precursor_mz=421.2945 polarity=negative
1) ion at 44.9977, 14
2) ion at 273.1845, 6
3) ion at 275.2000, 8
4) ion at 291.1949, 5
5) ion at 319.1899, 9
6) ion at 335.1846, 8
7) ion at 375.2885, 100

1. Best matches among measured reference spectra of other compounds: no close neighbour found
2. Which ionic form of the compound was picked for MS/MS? [M+HCOO]-
3. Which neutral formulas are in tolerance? C18H41N4O2P (-1.1 ppm), C22H39F3O (+2.6 ppm), C24H40O3 (-3.8 ppm); 8 CHNOPSFCl formulas within 5 ppm
4. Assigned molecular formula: C24H40O3
5. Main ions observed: 375.2885 C24H39O3-, 275.2000 C18H27O2-, 44.9977 CHO2-
6. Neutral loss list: CH2O2 (formic acid from the adduct) to 375.2885
7. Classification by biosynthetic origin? Terpenoids > Steroids
8. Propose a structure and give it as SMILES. CC(CCC(=O)O)C1CCC2C3CCC4CC(O)CCC4(C)C3CCC12C
9. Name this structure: Lithocholic acid
10. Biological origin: Homo sapiens
11. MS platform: Orbitrap ID-X
12. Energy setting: NCE 20
